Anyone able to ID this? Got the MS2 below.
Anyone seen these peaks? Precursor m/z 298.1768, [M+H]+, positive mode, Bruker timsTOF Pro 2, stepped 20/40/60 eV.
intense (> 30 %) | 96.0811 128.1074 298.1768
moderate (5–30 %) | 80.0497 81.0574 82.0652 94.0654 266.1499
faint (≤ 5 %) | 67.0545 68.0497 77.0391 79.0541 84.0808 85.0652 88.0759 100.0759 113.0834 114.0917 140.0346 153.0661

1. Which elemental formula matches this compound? C14H23N3O4
2. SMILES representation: COCc1cc(C(=O)N(C)CC2CC(OC)CN2C)no1
